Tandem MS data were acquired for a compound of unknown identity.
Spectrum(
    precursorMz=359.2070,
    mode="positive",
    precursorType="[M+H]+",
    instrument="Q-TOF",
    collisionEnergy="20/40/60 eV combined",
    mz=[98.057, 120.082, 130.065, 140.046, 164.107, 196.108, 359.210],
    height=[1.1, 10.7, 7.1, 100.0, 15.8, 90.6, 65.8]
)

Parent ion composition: C19H27N4O3+
Formula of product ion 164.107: C10H14NO+
Empirical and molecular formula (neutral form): C19H26N4O3
Hydrogen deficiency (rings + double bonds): 9
Does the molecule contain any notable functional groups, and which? secondary amine; tertiary amine; benzene ring; morpholine; imidazole
Write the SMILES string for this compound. CN1CCOC(CNCc2cccc3c2OCCO3)C1c1cncn1C
